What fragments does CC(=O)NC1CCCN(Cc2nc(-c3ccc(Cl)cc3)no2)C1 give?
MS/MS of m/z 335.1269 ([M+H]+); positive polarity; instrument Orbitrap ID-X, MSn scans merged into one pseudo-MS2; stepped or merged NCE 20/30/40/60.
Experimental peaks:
mz,intensity,formula
41.0386,9,C3H5+
68.0494,11,C4H6N+
80.0494,7,C5H6N+
84.0806,15,C5H10N+
96.0806,76,C6H10N+
126.0912,19,C7H12NO+
155.1178,100,C8H15N2O+
335.1264,11,C16H20ClN4O2+
